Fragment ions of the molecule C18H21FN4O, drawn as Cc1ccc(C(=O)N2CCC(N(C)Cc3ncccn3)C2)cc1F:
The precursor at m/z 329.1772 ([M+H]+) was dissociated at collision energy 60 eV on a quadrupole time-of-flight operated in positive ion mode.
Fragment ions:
FAINT [<5%]: [123.061 / 117.045 / 108.056]
MODERATE [5-30%]: [83.029 / 81.045]
INTENSE [>30%]: [109.046 / 137.041]
CCS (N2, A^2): 175.4
